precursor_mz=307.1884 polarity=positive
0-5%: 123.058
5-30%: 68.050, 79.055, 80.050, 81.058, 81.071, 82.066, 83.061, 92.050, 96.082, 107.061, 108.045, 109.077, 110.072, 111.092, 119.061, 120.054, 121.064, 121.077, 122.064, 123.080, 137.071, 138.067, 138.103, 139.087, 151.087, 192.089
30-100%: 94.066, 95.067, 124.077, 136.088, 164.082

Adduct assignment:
[M+H]+
Mass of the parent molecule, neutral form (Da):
306.1804
Which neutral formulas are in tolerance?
C14H22N6O2 (+2.3 ppm), C13H27ClN4O2 (-3.7 ppm), C14H24F6 (+9.5 ppm); 19 CHNOPSFCl formulas within 10 ppm
Empirical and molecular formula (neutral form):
C14H22N6O2
Give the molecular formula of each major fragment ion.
124.077 C7H10NO+; 121.064 C8H9O+; 109.077 C6H9N2+; 94.066 C6H8N+; 82.066 C5H8N+
Top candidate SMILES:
CC1=C(C(=O)NCC2CCCOC2)C(C)n2nnnc2N1C
Instrument:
Bruker timsTOF Pro 2
Which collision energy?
40 eV
CCS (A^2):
176.7
